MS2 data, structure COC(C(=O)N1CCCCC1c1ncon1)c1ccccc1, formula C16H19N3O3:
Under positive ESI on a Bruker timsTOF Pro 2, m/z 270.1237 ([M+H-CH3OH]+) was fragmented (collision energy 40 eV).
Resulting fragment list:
77.039   4 (C6H5+) | 79.054   3 (C6H7+)
84.081   11 (C5H10N+) | 91.054   100 (C7H7+)
94.065   2 (C6H8N+) | 104.050   7 (C7H6N+)
105.034   4 (C7H5O+) | 106.066   2 (C7H8N+)
131.050   2 (C9H7O+) | 131.061   5
132.045   18 (C8H6NO+) | 137.071   9 (C7H9N2O+)
138.080   7 (C7H10N2O+) | 144.045   2 (C9H6NO+)
172.076   2 (C11H10NO+) | 200.106   13 (C13H14NO+)
Collision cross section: 158.4
